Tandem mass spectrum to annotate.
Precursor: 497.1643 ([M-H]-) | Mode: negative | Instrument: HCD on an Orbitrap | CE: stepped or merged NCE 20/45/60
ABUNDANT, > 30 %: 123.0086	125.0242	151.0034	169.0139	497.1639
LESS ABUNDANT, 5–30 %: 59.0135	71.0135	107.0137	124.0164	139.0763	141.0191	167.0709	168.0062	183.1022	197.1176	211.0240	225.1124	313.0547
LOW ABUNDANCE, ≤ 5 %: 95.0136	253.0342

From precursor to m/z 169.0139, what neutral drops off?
C16H24O7
Neutral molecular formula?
C23H30O12
State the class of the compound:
Lipids and lipid-like molecules / Saccharolipids
Biosynthetic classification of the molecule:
Shikimates and Phenylpropanoids; Phenolic acids (C6-C1)
List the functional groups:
carboxylic acid; ester; phenol; alcohol; glycoside; benzene ring
Q: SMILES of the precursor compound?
CC(C)(O)C1CC=C(C(=O)OCC2OC(Oc3c(O)cc(C(=O)O)cc3O)C(O)C(O)C2O)CC1
